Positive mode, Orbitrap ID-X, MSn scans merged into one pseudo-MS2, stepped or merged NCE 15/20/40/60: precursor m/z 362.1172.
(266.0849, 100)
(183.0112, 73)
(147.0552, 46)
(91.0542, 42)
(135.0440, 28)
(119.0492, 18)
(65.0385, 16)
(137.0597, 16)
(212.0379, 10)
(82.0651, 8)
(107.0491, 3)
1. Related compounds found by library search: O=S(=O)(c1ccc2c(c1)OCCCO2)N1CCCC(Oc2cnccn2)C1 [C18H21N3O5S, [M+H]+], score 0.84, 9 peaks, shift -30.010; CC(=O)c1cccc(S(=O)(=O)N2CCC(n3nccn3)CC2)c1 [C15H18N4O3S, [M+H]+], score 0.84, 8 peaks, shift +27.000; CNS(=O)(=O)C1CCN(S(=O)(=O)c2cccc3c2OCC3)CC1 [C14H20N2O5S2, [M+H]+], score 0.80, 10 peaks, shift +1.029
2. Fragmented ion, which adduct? [M+H]+
3. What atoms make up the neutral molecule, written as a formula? C17H19N3O4S
4. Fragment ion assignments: 266.0849 C13H16NO3S+, 183.0112 C8H7O3S+, 147.0552 C8H7N2O+
5. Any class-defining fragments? 91.0542 = benzyl/tropylium
6. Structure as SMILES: O=S(=O)(c1ccc2c(c1)CCO2)N1CCCC(Oc2cccnn2)C1
